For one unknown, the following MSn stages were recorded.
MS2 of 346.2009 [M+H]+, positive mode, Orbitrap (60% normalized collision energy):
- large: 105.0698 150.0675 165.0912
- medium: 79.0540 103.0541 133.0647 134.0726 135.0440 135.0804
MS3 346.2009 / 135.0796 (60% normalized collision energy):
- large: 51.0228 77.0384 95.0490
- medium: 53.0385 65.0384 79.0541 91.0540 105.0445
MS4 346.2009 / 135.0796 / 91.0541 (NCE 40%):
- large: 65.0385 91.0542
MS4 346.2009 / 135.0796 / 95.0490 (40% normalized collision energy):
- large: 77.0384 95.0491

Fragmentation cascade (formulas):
C20H28NO4+, minus C11H17NO3 gives C9H11O+, minus C2H4O gives C7H7+
C20H28NO4+, minus C11H17NO3 gives C9H11O+, minus C3H4 gives C6H7O+
formula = C20H27NO4
smiles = COc1ccc(CCNCC(O)COc2cccc(C)c2)cc1OC
name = Bevantolol
